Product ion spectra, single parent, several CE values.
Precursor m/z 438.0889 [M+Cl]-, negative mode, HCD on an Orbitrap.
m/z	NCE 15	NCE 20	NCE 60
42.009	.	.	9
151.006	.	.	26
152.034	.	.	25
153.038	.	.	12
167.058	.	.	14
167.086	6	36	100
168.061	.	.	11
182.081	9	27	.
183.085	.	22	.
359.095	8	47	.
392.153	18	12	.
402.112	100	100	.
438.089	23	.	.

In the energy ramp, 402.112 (C22H17ClN5O-) starts as the base peak and 167.086 (C13H11-) ends as it.
1. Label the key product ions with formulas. 402.112 C22H17ClN5O-, 167.086 C13H11-
2. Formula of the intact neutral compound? C22H18ClN5O
3. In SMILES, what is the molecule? O=C(NCc1nnnn1-c1ccc(Cl)cc1)C(c1ccccc1)c1ccccc1
